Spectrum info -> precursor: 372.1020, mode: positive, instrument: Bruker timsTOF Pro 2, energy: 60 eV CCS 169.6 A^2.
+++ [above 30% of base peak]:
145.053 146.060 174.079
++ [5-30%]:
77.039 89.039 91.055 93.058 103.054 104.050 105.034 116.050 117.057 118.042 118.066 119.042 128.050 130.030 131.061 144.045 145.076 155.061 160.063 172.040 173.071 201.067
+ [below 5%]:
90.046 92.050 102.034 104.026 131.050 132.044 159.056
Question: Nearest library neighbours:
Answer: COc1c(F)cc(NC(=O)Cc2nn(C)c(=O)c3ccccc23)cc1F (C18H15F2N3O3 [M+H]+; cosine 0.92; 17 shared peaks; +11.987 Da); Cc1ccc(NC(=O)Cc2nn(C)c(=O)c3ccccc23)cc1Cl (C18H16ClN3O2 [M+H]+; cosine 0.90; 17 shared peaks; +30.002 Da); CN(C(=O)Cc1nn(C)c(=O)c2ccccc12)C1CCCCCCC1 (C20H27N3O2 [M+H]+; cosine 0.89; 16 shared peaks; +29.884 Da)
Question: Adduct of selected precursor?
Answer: [M+H]+
Question: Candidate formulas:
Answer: C9H17F4N3O8 (-1.2 ppm), C10H19ClFN7O3S (+1.2 ppm), C18H17N3O4S (+2.0 ppm), C16H19F2N3OS2 (+2.6 ppm); 123 CHNOPSFCl formulas within 10 ppm
Question: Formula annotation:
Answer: C18H17N3O4S
Question: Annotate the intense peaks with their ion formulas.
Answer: 174.079 C10H10N2O+; 173.071 C10H9N2O+; 155.061 C10H7N2+; 117.057 C8H7N+; 116.050 C8H6N+
Question: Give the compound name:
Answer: N-(4-methanesulfonylphenyl)-2-(3-methyl-4-oxo-3,4-dihydrophthalazin-1-yl)acetamide
Question: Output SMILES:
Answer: Cn1nc(CC(=O)Nc2ccc(S(C)(=O)=O)cc2)c2ccccc2c1=O
